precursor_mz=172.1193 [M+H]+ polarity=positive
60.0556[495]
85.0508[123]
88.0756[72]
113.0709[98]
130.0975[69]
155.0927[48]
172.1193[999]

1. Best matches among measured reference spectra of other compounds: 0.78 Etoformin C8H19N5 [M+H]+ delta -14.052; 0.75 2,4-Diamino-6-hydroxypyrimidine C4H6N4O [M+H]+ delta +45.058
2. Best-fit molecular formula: C6H13N5O
3. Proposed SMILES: N=C(N=C(N)N)N1CCOCC1
4. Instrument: Orbitrap ID-X
5. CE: NCE 20
